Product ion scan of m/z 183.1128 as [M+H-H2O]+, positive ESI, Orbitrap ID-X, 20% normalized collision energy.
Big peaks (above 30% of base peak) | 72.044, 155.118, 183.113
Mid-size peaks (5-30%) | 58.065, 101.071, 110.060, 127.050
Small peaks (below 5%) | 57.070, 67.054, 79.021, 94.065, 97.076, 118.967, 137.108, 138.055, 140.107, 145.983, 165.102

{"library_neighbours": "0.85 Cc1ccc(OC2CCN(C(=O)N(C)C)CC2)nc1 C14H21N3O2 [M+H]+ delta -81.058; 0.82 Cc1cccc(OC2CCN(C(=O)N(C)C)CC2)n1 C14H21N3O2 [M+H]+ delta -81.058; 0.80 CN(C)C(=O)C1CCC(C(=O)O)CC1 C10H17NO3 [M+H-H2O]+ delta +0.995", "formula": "C9H16N2O3", "fragments": "155.118 C8H15N2O+, 110.060 C6H8NO+, 72.044 C3H6NO+", "smiles": "CN(C)C(=O)N1CCCC(C(=O)O)C1"}
